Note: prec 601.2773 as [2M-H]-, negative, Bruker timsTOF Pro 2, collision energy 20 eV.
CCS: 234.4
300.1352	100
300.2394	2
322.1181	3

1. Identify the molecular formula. C16H19N3O3
2. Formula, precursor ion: C32H37N6O6-
3. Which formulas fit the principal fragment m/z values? 300.1352 C16H18N3O3-
